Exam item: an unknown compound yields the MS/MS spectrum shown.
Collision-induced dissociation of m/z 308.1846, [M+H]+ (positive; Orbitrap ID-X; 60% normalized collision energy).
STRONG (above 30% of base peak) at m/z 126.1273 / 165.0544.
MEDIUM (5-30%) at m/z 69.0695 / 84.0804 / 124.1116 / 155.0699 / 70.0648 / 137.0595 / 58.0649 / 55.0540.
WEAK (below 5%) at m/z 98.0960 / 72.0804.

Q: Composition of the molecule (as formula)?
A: C17H25NO4
Q: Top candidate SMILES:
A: COc1ccc(C(=O)OC(C)CN2CCCCC2)cc1OC
